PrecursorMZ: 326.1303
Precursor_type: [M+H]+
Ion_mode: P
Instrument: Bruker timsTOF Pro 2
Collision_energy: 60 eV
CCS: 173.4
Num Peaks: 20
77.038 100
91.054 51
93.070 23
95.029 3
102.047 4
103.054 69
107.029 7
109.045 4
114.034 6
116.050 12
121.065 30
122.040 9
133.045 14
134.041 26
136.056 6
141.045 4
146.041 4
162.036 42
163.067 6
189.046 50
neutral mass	325.1227
precursor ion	C18H17FN3O2+
fragments	103.054 C8H7+, 91.054 C7H7+, 77.038 C6H5+
diagnostic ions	109.045 = fluorobenzyl; 91.054 = benzyl/tropylium; 77.038 = phenyl
formula	C18H16FN3O2
rdbe	12
groups	amide, phenol, benzene ring, pyrazole, aryl fluoride
smiles	C(C)(NC(=O)c1c[nH]nc1-c1ccccc1F)c1cccc(O)c1
